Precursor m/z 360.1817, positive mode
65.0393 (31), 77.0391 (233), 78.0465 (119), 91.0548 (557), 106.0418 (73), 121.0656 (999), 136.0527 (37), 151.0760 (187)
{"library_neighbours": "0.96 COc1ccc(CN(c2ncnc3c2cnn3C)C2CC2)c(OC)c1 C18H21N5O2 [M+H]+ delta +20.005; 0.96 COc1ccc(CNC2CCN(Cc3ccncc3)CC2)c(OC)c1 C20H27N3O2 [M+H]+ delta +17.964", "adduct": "[M+H]+", "formula": "C20H25NO5", "fragments": "151.0760 C9H11O2+, 121.0656 C8H9O+, 91.0548 C7H7+, 78.0465 C6H6+, 77.0391 C6H5+", "diagnostic_ions": "121.0656 = methoxybenzyl; 91.0548 = benzyl/tropylium; 77.0391 = phenyl", "smiles": "COc1ccc(CN(C)C(=O)COc2ccc(C)cc2OC)c(OC)c1", "instrument": "Bruker timsTOF Pro 2", "collision_energy": "60 eV", "ccs": "187.1"}
